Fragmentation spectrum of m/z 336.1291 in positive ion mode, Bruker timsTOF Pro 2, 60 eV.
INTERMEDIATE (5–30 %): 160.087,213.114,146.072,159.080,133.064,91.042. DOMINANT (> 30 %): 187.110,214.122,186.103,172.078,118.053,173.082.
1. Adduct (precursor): [M+H]+
2. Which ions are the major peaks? 214.122 C12H14N4+; 213.114 C12H13N4+; 187.110 C11H13N3+; 186.103 C11H12N3+; 173.082 C9H9N4+
3. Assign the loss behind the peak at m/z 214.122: C6H4NS
4. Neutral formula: C18H17N5S
5. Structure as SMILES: N#Cc1csc(CNc2ccc(-c3nnc4n3CCCC4)cc2)c1
